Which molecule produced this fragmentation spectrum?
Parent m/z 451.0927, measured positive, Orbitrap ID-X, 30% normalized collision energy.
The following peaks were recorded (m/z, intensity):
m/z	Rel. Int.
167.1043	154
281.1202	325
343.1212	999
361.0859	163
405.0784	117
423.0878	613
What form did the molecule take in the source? [M+H]+
What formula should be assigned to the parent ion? C17H17FN6O6P+
Composition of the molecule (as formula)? C17H16FN6O6P
What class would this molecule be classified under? Organoheterocyclic compounds > Pyridines and derivatives > Phenylpyridines
Which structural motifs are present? phosphate; carbamate; benzene ring; pyridine; aryl fluoride
What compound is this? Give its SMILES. c1nc(-c2nnn(C)n2)ccc1-c1ccc(N2CC(COP(=O)(O)O)OC2=O)cc1F
What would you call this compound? Tedizolid phosphate
